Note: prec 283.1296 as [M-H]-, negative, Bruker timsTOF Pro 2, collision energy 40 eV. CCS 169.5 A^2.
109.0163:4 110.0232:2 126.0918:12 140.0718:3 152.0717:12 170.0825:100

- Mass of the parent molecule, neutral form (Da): 284.1372
- Assigned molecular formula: C13H20N2O5
- Precursor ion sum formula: C13H19N2O5-
- Best-matching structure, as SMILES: CC(C)N1CC(C(=O)N2CCOCC2C(=O)O)CC1=O
- Can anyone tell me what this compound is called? 4-[5-oxo-1-(propan-2-yl)pyrrolidine-3-carbonyl]morpholine-3-carboxylic acid
